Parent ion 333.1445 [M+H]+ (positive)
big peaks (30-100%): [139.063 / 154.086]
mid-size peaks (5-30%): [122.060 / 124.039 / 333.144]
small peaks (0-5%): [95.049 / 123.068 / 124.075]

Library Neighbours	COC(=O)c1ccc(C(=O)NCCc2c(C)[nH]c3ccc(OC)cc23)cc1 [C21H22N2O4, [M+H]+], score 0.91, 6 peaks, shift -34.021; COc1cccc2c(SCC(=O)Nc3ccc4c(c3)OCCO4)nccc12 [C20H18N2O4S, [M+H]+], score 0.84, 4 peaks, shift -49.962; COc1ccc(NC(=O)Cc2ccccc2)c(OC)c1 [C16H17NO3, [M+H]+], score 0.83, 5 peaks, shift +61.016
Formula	C17H20N2O5
Fragments	154.086 C8H12NO2+, 139.063 C7H9NO2+, 123.068 C7H9NO+, 122.060 C7H8NO+
Groups	methoxy, urea, benzene ring
Name	1,3-bis(2,4-dimethoxyphenyl)urea
Smiles	COc1ccc(NC(=O)Nc2ccc(OC)cc2OC)c(OC)c1
Instrument	Orbitrap ID-X
Collision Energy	merged NCE 15/20/60
